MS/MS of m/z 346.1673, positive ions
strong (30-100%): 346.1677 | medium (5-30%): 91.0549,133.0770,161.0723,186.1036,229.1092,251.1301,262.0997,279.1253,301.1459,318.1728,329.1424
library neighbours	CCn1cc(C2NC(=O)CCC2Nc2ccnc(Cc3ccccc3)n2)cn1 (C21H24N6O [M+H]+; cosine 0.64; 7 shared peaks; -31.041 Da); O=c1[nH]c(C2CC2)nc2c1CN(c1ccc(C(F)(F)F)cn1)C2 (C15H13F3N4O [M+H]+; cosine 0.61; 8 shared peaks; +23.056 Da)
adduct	[M+H]+
candidate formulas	C20H19N5O (+3.1 ppm), C15H19F4N5 (+6.9 ppm), C18H29Cl2NO (-7.5 ppm); 46 CHNOPSFCl formulas within 10 ppm
formula	C20H19N5O
neutral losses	H3N (ammonia) to 329.1424
diagnostic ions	91.0549 = benzyl/tropylium
smiles	c1ccc(Cc2nccc(N3Cc4nc(C5CC5)nc(O)c4C3)n2)cc1
instrument	Bruker timsTOF Pro 2
collision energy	40 eV
ccs	193.2
